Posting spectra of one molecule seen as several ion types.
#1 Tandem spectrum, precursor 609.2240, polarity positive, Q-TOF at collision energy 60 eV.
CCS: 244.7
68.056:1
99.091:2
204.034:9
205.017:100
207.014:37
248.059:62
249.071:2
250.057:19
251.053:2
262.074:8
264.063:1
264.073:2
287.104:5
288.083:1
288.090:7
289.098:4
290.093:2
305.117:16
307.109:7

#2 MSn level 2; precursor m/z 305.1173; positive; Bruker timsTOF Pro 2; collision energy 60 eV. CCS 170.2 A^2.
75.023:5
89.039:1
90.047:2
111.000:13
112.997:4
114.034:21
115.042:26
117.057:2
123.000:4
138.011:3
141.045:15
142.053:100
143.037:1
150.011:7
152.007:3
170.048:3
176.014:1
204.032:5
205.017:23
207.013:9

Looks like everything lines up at 304.1084 from 609.2240 as [2M+H]+, 304.1100 from 305.1173 as [M+H]+ neutral.
{"formula": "C15H17ClN4O", "fragments": "from the [2M+H]+ precursor, 305.117 C15H18ClN4O+; 288.090 C15H15ClN3O+; 262.074 C13H13ClN3O+; 248.059 C12H11ClN3O+; 205.017 C10H6ClN2O+", "smiles": "CC1CNCCN1C(=O)c1ccn(-c2ccccc2Cl)n1"}
